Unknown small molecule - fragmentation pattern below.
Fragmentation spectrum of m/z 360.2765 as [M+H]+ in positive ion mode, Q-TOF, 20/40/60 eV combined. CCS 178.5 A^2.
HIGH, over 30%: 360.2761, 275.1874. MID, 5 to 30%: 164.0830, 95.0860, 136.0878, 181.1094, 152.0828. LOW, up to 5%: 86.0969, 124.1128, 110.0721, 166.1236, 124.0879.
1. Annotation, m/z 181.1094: C8H13N4O+
2. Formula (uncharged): C20H33N5O
3. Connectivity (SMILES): Cc1nnc2n1CC(C(=O)NCC1(N3CCCCC3)CCCCC1)CC2
4. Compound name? 3-methyl-N-{[1-(piperidin-1-yl)cyclohexyl]methyl}-5H,6H,7H,8H-[1,2,4]triazolo[4,3-a]pyridine-6-carboxamide
